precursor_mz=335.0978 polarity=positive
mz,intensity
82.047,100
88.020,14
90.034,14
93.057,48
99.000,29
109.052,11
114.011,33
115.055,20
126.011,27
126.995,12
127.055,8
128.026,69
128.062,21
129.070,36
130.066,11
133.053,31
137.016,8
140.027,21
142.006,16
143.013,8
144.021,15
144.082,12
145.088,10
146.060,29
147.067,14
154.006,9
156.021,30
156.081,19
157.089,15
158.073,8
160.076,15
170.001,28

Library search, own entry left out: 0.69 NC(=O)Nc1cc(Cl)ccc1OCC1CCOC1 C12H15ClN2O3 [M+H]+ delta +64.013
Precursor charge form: [M+H]+
Formula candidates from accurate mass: C13H18O10 (+1.6 ppm), C14H14N4O6 (-2.4 ppm), C14H17ClF2N2O3 (+2.8 ppm), C8H20Cl2N6O4 (-5.3 ppm), C13H14F4N4S (+9.0 ppm); 91 CHNOPSFCl formulas within 10 ppm
Which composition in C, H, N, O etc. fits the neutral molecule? C14H17ClF2N2O3
Assign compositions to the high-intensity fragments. 156.021 C7H7ClNO+; 146.060 C9H8NO+; 129.070 C10H9+; 128.062 C10H8+; 128.026 C6H7ClN+; 126.011 C6H5ClN+; 114.011 C5H5ClN+; 82.047 C2H6F2N+
Suggested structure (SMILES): O=C(NCC(F)F)Nc1cc(Cl)ccc1OCC1CCOC1
Which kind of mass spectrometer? Bruker timsTOF Pro 2
Collision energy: 60 eV
Collision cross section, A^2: 167.7
